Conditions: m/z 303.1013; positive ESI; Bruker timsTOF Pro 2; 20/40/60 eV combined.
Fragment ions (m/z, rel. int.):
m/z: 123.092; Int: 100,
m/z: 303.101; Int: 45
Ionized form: [M+H]+. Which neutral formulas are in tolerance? C15H15ClN4O (+1.9 ppm), C13H19FN2OS2 (+5.8 ppm), C18H13F3O (+7.2 ppm); 59 CHNOPSFCl formulas within 10 ppm. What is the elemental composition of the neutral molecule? C15H15ClN4O. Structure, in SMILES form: N#CC1CCN(Cc2nc3ccc(Cl)cc3c(=O)[nH]2)CC1.
